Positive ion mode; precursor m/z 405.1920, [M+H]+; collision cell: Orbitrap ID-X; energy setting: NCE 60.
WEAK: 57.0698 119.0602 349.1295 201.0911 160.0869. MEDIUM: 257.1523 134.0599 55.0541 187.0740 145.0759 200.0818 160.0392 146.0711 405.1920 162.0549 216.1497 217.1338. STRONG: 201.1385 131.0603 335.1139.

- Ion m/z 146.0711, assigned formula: C8H8N3+
- Candidate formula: C23H24N4O3
- Calculate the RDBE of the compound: 14
- Putative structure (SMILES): CC1CCN(c2ccc(-c3noc(CN4C(=O)COc5ccccc54)n3)cc2)CC1
- Molecule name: 4-({3-[4-(4-METHYLPIPERIDIN-1-YL)PHENYL]-1,2,4-OXADIAZOL-5-YL}METHYL)-3,4-DIHYDRO-2H-1,4-BENZOXAZIN-3-ONE
